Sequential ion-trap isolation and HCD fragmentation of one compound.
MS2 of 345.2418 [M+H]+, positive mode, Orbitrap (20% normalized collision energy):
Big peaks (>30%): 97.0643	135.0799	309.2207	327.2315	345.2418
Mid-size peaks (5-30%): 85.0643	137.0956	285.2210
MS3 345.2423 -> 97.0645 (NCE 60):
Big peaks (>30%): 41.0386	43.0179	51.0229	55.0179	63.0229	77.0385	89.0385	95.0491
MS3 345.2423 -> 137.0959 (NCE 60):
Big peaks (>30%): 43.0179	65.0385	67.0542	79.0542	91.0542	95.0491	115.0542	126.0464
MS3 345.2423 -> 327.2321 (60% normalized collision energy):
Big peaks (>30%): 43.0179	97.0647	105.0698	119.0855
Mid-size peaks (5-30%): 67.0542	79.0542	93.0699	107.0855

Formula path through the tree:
C22H33O3+ -(C16H24O2)-> C6H9O+
C22H33O3+ -(C13H20O2)-> C9H13O+
C22H33O3+ -(H2O)-> C22H31O2+
Question: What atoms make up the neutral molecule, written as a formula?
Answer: C22H32O3
Question: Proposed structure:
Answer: CC(=O)C1CCC2C3CC(C)C4=CC(=O)CCC4(C)C3C(O)CC12C
Question: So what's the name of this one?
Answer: medrysone
